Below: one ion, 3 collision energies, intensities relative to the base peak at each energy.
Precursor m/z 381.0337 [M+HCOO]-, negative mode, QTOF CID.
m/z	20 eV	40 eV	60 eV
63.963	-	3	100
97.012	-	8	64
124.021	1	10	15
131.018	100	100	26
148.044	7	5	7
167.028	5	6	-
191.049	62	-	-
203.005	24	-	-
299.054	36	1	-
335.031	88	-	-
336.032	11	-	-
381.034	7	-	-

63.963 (O2S-) becomes the base peak at high energy, while 131.018 (C5H7O2S-) holds that role at low energy.
Fragments: 335.031 C12H16ClN2O3S2-; 299.054 C12H15N2O3S2-; 203.005 C7H8ClN2OS-; 191.049 C6H11N2O3S-; 131.018 C5H7O2S-; 97.012 C5H5S-; 63.963 O2S-
Formula: C12H17ClN2O3S2
Smiles: O=C(NCCc1ccc(Cl)s1)NC1CCCS(=O)(=O)C1
